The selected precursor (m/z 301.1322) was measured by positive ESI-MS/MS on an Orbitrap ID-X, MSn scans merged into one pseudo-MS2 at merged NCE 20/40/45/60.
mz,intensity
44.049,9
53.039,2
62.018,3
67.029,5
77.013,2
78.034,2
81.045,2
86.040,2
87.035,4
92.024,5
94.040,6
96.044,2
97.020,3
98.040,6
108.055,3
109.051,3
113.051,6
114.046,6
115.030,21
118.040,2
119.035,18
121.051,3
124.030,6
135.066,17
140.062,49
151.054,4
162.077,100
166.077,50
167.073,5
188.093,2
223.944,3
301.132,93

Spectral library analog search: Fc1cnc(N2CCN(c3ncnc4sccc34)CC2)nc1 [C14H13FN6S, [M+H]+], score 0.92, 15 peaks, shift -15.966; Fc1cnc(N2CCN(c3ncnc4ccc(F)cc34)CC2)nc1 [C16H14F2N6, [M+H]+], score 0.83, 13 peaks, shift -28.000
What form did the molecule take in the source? [M+H]+
Formula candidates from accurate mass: C13H13FN8 (+0.7 ppm), C11H24O7S (+2.2 ppm), C12H26ClO4P (-2.7 ppm); 17 CHNOPSFCl formulas within 5 ppm
Deduce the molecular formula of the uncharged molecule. C13H13FN8
SMILES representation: Fc1cnc(N2CCN(c3ncnc4nc[nH]c34)CC2)nc1
